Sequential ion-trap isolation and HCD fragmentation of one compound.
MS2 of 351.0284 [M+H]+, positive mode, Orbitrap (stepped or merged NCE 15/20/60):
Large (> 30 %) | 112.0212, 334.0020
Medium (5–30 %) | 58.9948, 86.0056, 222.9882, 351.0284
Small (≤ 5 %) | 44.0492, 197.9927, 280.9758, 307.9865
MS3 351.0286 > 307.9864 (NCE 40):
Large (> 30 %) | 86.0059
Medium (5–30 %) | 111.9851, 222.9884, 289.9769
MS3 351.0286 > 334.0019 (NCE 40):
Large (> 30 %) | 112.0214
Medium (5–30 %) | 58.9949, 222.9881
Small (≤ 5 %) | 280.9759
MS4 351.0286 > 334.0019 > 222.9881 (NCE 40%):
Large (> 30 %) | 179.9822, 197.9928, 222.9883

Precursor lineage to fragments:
C12H11ClF3N4OS+ -(C2H5N)-> C10H6ClF3N3OS+
C12H11ClF3N4OS+ -(H3N)-> C12H8ClF3N3OS+ -(C5H5NS)-> C7H3ClF3N2O+
1. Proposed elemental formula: C12H10ClF3N4OS
2. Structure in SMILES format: CC(N)c1ncc(C(=O)Nc2cc(C(F)(F)F)c(Cl)cn2)s1
